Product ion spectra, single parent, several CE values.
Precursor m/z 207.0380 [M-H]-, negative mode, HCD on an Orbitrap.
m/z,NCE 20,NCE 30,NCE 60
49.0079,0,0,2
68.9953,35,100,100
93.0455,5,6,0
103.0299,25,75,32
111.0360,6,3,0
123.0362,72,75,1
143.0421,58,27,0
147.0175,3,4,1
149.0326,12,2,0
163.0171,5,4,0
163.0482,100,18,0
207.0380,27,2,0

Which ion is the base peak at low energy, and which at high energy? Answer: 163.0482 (C6H6F3N2-) and 68.9953 (CF3-), respectively.
Question: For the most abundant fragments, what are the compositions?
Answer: 163.0482 C6H6F3N2-, 149.0326 C5H4F3N2-, 143.0421 C6H5F2N2-, 123.0362 C6H4FN2-, 103.0299 C6H3N2-, 68.9953 CF3-
Question: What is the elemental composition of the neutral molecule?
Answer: C7H7F3N2O2
Question: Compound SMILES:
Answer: Cc1cn(CC(=O)O)nc1C(F)(F)F
